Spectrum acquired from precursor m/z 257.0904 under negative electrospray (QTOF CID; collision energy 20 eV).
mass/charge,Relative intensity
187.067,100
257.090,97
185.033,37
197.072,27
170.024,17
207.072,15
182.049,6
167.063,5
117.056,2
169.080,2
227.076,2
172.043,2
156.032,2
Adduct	[M-H]-
Candidate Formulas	C12H13F3N2O (-1.2 ppm), C9H20ClFN2OS (+3.0 ppm), C11H21Cl2FO (+9.0 ppm), C12H16F2N2S (-9.9 ppm); 23 CHNOPSFCl formulas within 10 ppm
Formula	C12H13F3N2O
Fragments	207.072 C11H9F2N2-, 197.072 C12H9N2O-, 187.067 C11H8FN2-, 185.033 C8H4F3N2-, 170.024 C8H3F3N-
Name	3-{[(2R)-1-hydroxybutan-2-yl]amino}-4-(trifluoromethyl)benzonitrile
Smiles	CCC(CO)Nc1cc(C#N)ccc1C(F)(F)F
